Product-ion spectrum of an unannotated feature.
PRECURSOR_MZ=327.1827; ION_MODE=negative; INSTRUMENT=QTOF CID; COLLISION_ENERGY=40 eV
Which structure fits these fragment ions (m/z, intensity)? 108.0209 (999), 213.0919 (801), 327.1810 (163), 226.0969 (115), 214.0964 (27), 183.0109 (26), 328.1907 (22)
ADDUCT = [M-H]-
FRAGMENTS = 226.0969 C13H12N3O-; 108.0209 C4H2N3O-
FORMULA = C18H24N4O2
RDBE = 9
GROUPS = amide; tertiary amine; benzene ring; morpholine; pyrazole
SMILES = Cc1cc(C)cc(C(=O)Nc2cnn(CCN3CCOCC3)c2)c1
NAME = 3,5-dimethyl-N-{1-[2-(morpholin-4-yl)ethyl]-1H-pyrazol-4-yl}benzamide
